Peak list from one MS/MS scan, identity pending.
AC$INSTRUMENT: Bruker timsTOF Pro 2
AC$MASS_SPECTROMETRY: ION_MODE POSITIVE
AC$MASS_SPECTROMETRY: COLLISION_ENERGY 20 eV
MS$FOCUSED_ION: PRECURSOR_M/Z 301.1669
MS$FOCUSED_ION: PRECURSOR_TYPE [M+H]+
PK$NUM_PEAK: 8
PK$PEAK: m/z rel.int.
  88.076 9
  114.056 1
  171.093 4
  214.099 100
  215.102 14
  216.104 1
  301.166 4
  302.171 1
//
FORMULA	C16H20N4O2
SMILES	O=C(NCCc1ccn(-c2ccccc2)n1)N1CCOCC1
